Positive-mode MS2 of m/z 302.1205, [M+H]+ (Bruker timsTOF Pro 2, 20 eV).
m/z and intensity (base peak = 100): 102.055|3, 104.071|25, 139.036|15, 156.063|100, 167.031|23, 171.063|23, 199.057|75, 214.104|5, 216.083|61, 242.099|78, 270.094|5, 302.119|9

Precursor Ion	C14H18F2NO4+
Fragments	242.099 C12H14F2NO2+, 216.083 C10H12F2NO2+, 199.057 C10H9F2O2+, 156.063 C8H8F2N+, 104.071 C4H10NO2+
Formula	C14H17F2NO4
Rdbe	6
Groups	ester; amide; methoxy; benzene ring; aryl fluoride
Smiles	COC(=O)C(C)(NC(=O)C(C)OC)c1cc(F)ccc1F
Name	methyl 2-(2,5-difluorophenyl)-2-(2-methoxypropanamido)propanoate
